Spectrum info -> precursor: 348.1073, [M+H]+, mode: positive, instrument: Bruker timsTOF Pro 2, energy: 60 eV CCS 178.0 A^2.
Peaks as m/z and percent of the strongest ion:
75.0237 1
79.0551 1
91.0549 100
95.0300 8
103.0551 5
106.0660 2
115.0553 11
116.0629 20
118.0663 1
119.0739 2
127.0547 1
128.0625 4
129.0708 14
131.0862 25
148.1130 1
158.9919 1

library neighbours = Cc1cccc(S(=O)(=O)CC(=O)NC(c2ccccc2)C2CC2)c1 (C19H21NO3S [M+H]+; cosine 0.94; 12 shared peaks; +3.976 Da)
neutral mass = 347.0991
candidate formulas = C18H16ClF2N3 (-0.2 ppm), C9H19ClFN5O6 (-2.2 ppm), C18H18FNO3S (+2.5 ppm), C11H23Cl2N3O5 (-4.2 ppm), C12H18ClF4N3O2 (-6.8 ppm); 81 CHNOPSFCl formulas within 10 ppm
formula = C18H18FNO3S
name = N-[cyclopropyl(phenyl)methyl]-2-(2-fluorobenzenesulfonyl)acetamide
smiles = O=C(CS(=O)(=O)c1ccccc1F)NC(c1ccccc1)C1CC1
